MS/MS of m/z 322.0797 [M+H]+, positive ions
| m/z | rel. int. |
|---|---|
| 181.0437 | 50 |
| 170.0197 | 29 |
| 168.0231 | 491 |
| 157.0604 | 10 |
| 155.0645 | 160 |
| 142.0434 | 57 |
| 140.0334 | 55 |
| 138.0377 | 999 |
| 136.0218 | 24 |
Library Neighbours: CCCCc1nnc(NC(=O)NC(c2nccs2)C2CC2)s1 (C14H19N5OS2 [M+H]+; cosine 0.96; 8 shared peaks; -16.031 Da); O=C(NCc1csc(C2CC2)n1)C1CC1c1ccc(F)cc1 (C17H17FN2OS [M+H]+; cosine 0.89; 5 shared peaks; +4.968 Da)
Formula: C13H15N5OS2
Fragments: 181.0437 C8H9N2OS+; 168.0231 C6H6N3OS+; 155.0645 C7H11N2S+; 142.0434 C5H8N3S+; 138.0377 C7H8NS+
Groups: urea; thiazole
Smiles: O=C(Nc1nnc(C2CC2)s1)NC(c1nccs1)C1CC1
Name: 3-[cyclopropyl(1,3-thiazol-2-yl)methyl]-1-(5-cyclopropyl-1,3,4-thiadiazol-2-yl)urea
Instrument: Bruker timsTOF Pro 2
Collision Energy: 20 eV
Ccs: 174.5
